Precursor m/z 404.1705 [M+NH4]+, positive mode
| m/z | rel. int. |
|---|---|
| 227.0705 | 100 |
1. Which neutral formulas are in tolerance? C21H22O7 (+0.3 ppm), C22H21ClF2N2 (+1.4 ppm), C15H28Cl2N2O5 (-2.2 ppm), C11H23FN6O6S (-4.4 ppm); 64 CHNOPSFCl formulas within 5 ppm
2. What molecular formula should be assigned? C21H22O7
3. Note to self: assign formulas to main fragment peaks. 227.0705 C14H11O3+
4. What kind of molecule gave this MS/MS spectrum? Pyranocoumarins
5. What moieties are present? ester; benzene ring
6. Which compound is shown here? DL-Praeruptorin A
7. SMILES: CC=C(C)C(=O)OC1C(OC(C)=O)c2c(ccc3ccc(=O)oc23)OC1(C)C
8. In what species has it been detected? Peucedanum japonicum
9. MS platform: Orbitrap ID-X
10. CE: NCE 15
